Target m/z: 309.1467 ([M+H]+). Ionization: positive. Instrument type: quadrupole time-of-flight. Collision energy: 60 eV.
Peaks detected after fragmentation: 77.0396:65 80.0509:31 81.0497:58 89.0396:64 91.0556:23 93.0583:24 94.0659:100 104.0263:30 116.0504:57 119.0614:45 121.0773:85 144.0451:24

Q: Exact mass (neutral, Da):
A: 308.1386
Q: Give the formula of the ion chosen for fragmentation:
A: C16H17N6O+
Q: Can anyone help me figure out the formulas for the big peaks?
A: 144.0451 C9H6NO+; 121.0773 C7H9N2+; 119.0614 C7H7N2+; 116.0504 C8H6N+; 94.0659 C6H8N+; 89.0396 C7H5+; 80.0509 C5H6N+; 77.0396 C6H5+
Q: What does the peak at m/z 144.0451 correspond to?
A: C9H6NO+
Q: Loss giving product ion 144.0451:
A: C7H11N5
Q: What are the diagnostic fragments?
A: 77.0396 = phenyl
Q: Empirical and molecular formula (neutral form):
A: C16H16N6O
Q: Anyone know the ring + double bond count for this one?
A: 12
Q: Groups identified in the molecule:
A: amide; benzene ring; pyrazole
Q: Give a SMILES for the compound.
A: O=C(NC1CCc2[nH]ncc2C1)c1ccc(-n2ccnn2)cc1
